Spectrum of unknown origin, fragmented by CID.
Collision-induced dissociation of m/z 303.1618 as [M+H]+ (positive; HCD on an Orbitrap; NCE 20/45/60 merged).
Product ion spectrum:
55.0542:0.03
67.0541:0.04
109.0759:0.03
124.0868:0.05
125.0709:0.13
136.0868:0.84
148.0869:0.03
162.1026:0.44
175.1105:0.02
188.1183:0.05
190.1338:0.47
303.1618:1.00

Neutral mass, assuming [M+H]+: 303.1618 - 1.0073 = 302.1545 Da.
For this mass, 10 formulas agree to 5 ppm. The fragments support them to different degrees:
C8H21ClF2N8 -0.2 ppm, 44%
C16H19FN4O +0.8 ppm, 100%
C13H20F2N4O2 -3.0 ppm, 98%
C19H18N4 +4.6 ppm, 94%
Final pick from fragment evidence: C16H19FN4O, at +0.8 ppm, RDBE 9.
Product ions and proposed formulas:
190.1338 C11H16N3+, loss of C5H4FNO
188.1183 C11H14N3+, loss of C5H6FNO
162.1026 C9H12N3+, loss of C7H8FNO
136.0868 C7H10N3+, loss of C9H10FNO
124.0868 C6H10N3+, loss of C10H10FNO
Fragments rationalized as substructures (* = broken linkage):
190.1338 *CC1CCN(c2nc(C)cc(C)n2)C1
188.1183 *CC1CCN(c2nc(C)cc(C)n2)C1
124.0868 *N(*)c1nc(C)cc(C)n1
Answer: C16H19FN4O, Cc1cc(C)nc(N2CCC(COc3ccc(F)cn3)C2)n1
